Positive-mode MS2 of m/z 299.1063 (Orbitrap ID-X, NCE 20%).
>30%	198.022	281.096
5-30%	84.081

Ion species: [M+H]+. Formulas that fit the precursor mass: C11H12F2N6O2 (+0.1 ppm), C13H18N2O4S (+1.0 ppm), C11H20F2N2OS2 (+1.7 ppm), C15H20Cl2N2 (-4.5 ppm); 22 CHNOPSFCl formulas within 5 ppm. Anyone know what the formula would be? C13H18N2O4S. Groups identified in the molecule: amide, alcohol, aniline nitrogen, sulfonamide, benzene ring. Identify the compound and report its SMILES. CS(=O)(=O)Nc1ccc(C(=O)NCC2(O)CCC2)cc1.
